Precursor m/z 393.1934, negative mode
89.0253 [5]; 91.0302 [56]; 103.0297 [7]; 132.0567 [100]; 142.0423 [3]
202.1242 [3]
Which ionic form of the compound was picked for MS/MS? [M+HCOO]-. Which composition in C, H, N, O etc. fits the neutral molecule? C21H24N4O. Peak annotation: 142.0423 C8H4N3-; 132.0567 C7H6N3-; 103.0297 C6H3N2-. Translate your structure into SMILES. O=C(NCCc1nnc2ccccn12)c1ccc(C2CCCCC2)cc1. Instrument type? Bruker timsTOF Pro 2. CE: 60 eV. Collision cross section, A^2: 206.6.
